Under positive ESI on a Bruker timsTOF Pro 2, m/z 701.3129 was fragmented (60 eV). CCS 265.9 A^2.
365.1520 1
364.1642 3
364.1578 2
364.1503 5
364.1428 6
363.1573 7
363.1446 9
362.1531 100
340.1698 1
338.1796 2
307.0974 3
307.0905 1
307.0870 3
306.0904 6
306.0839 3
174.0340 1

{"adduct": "[2M+Na]+", "formula": "C16H25N3O3S", "precursor_ion": "C32H50N6NaO6S2+", "fragments": "306.0904 C14H16N3O3S+", "groups": "amide; sulfonamide; pyridine", "smiles": "CC(C)(C)NS(=O)(=O)c1ccc(NC(=O)C2CCCCC2)nc1"}
